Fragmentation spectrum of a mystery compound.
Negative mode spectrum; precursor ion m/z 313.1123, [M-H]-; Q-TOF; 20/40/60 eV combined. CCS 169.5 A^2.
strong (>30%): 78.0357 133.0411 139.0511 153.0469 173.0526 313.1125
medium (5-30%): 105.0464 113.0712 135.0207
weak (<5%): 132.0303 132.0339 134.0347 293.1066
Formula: C13H16F2N4O3
Smiles: O=C1CCN(C(=O)Nc2cccnc2OCC(F)F)CCN1
